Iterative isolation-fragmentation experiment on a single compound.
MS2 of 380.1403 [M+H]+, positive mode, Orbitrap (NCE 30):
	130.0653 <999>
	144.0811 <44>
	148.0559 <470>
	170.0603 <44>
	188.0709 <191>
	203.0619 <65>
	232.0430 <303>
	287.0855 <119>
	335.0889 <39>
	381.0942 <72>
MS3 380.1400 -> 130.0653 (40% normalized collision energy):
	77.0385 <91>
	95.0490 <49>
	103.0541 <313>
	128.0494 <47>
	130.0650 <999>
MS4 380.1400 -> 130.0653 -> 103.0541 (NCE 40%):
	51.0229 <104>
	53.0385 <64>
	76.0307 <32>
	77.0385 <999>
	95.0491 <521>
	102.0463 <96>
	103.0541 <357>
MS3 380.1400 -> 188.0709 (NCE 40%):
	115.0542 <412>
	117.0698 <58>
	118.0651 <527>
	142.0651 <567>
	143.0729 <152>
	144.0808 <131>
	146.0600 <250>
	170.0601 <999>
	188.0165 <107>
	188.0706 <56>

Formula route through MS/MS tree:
C21H19FN3O3+ -(C12H11FN2O3)-> C9H8N+ -(CHN)-> C8H7+
C21H19FN3O3+ -(C10H9FN2O)-> C11H10NO2+
1. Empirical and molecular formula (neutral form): C21H18FN3O3
2. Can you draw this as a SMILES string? O=C(Cn1ccc2ccc(F)cc21)NC(Cc1c[nH]c2ccccc12)C(=O)O
